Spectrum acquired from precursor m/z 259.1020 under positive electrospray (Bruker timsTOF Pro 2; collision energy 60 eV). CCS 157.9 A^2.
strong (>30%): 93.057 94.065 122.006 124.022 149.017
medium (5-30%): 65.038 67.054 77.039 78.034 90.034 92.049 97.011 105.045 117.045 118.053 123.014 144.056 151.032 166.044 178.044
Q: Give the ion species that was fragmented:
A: [M+H]+
Q: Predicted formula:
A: C13H14N4S
Q: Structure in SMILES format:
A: Cc1cc2c(NCCc3ccc[nH]3)ncnc2s1
